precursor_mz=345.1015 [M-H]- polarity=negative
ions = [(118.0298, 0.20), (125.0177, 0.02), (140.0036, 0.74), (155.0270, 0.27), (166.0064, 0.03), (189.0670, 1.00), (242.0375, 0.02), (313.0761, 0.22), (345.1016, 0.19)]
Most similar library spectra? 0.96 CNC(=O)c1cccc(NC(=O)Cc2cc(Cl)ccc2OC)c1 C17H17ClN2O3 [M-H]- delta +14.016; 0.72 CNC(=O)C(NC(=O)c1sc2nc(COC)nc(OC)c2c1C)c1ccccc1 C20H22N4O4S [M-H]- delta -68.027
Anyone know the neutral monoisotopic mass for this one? 346.1084
Formula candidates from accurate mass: C18H19ClN2O3 (+1.0 ppm), C18H22Cl2F2 (+6.1 ppm), C15H18F3N2O2P (+8.6 ppm); 87 CHNOPSFCl formulas within 10 ppm
Proposed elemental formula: C18H19ClN2O3
Main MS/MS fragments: 189.0670 C10H9N2O2-, 155.0270 C8H8ClO-, 140.0036 C7H5ClO-
SMILES: CCNC(=O)c1cccc(NC(=O)Cc2cc(Cl)ccc2OC)c1
Which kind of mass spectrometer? Bruker timsTOF Pro 2
Energy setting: 20/40/60 eV combined
CCS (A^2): 187.5
